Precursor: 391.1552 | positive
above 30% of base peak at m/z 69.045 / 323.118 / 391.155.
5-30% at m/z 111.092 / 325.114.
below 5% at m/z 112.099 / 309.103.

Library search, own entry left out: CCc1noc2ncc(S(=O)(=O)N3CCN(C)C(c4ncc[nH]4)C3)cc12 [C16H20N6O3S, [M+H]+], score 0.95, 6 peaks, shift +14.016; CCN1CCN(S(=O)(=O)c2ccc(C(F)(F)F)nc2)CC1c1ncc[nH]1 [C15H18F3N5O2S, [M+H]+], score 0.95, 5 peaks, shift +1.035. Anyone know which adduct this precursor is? [M+H]+. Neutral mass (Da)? 390.1474. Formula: C17H22N6O3S. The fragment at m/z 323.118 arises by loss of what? C3H4N2. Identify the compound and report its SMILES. CCc1noc2ncc(S(=O)(=O)N3CCN(CC)C(c4ncc[nH]4)C3)cc12. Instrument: Bruker timsTOF Pro 2. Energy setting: 20 eV. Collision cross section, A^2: 194.2.
